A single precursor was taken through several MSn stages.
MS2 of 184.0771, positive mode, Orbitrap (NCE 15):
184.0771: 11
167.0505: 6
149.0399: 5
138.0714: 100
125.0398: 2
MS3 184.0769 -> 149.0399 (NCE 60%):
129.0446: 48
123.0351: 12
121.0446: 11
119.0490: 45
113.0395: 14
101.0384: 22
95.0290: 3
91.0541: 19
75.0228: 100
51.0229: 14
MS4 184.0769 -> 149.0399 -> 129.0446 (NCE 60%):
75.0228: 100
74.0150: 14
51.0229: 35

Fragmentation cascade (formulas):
C9H11FNO2+ -(H5NO)-> C9H6FO+
Which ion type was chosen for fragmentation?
[M+H]+
Elemental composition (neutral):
C9H10FNO2
Structure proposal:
NC(Cc1ccc(F)cc1)C(=O)O
Substance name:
p-FLUOROPHENYLALANINE
